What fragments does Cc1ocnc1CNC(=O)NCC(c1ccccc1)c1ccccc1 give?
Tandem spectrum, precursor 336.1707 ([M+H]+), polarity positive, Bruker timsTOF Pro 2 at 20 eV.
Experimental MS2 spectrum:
Major (above 30% of base peak): m/z 96.045 [C5H6NO+] / 113.072 [C5H9N2O+]
Moderate (5-30%): m/z 181.102 [C14H13+]
Minor (below 5%): m/z 241.133 [C15H17N2O+]
Ion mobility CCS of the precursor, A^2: 179.5
